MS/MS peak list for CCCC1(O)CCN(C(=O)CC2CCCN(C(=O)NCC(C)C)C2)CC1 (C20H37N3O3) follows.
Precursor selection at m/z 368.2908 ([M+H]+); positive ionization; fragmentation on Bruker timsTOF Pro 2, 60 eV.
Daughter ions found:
* 126.0919 ... 100 = C7H12NO+
* 84.0809 ... 31 = C5H10N+
* 126.1281 ... 31 = C8H16N+
* 81.0698 ... 24 = C6H9+
* 295.2014 ... 16 = C16H27N2O3+
* 124.0759 ... 15 = C7H10NO+
* 108.0810 ... 13 = C7H10N+
* 83.0491 ... 12 = C5H7O+
* 79.0543 ... 11 = C6H7+
* 109.0648 ... 10 = C7H9O+
* 96.0807 ... 7 = C6H10N+
* 82.0650 ... 7 = C5H8N+
* 80.0493 ... 6 = C5H6N+
* 70.0651 ... 5 = C4H8N+
* 98.0962 ... 5 = C6H12N+
* 67.0545 ... 4 = C5H7+
* 109.1016 ... 4 = C8H13+
* 97.1007 ... 4 = C7H13+
* 152.0722 ... 4 = C8H10NO2+
* 83.0728 ... 3 = C5H9N+
Collision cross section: 199.2
